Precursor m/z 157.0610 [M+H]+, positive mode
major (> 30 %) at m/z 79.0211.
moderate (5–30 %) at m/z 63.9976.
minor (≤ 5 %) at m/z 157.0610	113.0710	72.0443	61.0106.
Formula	C6H8N2O3
Instrument	Orbitrap ID-X
Collision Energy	30% (normalized)
